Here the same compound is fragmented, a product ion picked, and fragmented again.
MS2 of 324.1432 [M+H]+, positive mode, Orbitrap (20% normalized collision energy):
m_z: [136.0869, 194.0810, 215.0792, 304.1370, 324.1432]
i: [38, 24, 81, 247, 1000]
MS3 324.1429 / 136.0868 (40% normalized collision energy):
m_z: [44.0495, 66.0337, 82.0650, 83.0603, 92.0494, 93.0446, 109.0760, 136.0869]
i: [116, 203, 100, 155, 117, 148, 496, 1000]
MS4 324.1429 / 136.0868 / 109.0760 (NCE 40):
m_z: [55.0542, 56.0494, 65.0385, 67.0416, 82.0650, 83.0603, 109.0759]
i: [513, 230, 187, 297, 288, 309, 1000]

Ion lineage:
C15H17F3N5+, minus C8H7F3N2 gives C7H10N3+, minus CHN gives C6H9N2+
formula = C15H16F3N5
smiles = Cc1cncnc1N1CCN(c2ccc(C(F)(F)F)cn2)CC1
